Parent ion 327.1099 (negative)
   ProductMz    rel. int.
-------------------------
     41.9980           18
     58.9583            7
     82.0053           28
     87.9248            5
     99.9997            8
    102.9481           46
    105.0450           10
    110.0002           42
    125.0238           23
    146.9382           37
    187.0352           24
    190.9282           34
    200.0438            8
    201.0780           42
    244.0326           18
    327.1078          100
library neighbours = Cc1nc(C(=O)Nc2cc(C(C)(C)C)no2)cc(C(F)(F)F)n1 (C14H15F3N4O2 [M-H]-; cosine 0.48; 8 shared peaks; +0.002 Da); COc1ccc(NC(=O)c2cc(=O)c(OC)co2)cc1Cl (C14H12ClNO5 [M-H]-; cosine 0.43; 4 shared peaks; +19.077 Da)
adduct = [M-H]-
candidate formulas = C16H16N4O4 (+0.1 ppm), C13H20ClF3N2O2 (+1.9 ppm), C11H16F4N4O3 (+4.0 ppm), C17H17FN4S (+4.2 ppm); 32 CHNOPSFCl formulas within 5 ppm
formula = C16H16N4O4
fragments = 201.0780 C10H9N4O-, 125.0238 C6H5O3-, 41.9980 CNO-
smiles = COc1coc(C(=O)NCCCc2nnc3ccccn23)cc1=O
instrument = Orbitrap ID-X
collision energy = stepped or merged NCE 20/45/60
